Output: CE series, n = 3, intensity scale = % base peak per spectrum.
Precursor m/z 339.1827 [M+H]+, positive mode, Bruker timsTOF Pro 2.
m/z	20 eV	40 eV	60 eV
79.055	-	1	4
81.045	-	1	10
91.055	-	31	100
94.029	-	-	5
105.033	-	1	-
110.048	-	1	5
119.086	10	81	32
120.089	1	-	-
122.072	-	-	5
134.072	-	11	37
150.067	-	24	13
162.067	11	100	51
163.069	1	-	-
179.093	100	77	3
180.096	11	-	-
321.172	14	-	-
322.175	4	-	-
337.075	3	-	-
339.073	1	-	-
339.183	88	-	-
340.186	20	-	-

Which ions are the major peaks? 321.172 C19H21N4O+; 179.093 C8H11N4O+; 162.067 C8H8N3O+; 150.067 C7H8N3O+; 134.072 C7H8N3+; 119.086 C9H11+; 81.045 C4H5N2+. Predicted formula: C19H22N4O2. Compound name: N-{2-[5-(furan-2-yl)-4H-1,2,4-triazol-3-yl]ethyl}-3-methyl-3-phenylbutanamide. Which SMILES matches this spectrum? CC(C)(CC(=O)NCCc1nnc(-c2ccco2)[nH]1)c1ccccc1.
